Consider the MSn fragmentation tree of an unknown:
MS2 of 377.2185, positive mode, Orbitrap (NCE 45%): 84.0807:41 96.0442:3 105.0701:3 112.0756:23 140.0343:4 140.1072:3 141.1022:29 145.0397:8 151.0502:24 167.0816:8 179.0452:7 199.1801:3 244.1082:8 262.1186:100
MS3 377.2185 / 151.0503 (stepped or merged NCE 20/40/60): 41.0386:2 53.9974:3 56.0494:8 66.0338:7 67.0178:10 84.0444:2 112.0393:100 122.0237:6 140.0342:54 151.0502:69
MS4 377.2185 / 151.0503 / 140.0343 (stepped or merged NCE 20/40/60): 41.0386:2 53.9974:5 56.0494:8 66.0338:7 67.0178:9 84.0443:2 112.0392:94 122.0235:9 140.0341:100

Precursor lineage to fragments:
C19H29N4O4+, minus C12H22N2O2 gives C7H7N2O2+
Question: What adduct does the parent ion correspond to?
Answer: [M+H]+
Question: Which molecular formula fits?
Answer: C19H28N4O4
Question: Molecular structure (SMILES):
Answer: CC1CN(CC2CCCN2C(=O)CNC(=O)c2ncccc2O)CC(C)O1
